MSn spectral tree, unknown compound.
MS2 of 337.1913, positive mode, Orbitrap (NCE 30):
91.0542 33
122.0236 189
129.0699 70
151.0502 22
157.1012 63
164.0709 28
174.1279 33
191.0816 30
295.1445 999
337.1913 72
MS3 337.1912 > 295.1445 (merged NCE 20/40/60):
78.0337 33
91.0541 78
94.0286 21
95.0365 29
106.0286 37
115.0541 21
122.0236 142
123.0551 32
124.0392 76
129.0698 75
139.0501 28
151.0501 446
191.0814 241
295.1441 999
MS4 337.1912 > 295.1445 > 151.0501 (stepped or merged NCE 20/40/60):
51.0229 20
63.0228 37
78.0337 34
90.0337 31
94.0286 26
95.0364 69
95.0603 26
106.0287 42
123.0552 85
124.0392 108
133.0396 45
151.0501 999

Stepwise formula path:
C21H25N2O2+ -(C3H6)-> C18H19N2O2+ -(C11H12)-> C7H7N2O2+
Which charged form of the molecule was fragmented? [M+H]+. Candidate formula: C21H24N2O2. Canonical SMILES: CC(C)Oc1ccc(C(=O)N2CC3(CC(c4ccccc4)C3)C2)cn1.
